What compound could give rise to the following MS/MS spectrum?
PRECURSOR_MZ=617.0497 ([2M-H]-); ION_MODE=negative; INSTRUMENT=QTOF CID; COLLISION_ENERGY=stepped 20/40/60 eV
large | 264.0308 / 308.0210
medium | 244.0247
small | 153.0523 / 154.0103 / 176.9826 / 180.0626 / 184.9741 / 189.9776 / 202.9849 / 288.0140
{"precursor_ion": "C22H19F6N2O8S2-", "formula": "C11H10F3NO4S", "rdbe": "6", "smiles": "O=C(O)C1CCN(S(=O)(=O)c2ccc(F)c(F)c2F)C1"}
